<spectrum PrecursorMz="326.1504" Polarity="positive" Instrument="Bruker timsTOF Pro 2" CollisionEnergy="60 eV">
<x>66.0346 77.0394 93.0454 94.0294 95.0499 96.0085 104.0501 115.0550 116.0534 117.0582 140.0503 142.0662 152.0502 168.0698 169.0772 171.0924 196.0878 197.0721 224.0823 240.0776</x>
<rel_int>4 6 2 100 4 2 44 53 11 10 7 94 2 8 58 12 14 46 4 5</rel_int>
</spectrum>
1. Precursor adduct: [M+H]+
2. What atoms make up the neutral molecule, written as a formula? C18H19N3O3
3. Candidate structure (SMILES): Cc1nc(-c2ccccc2)ncc1C(=O)NC1CCCC1C(=O)O
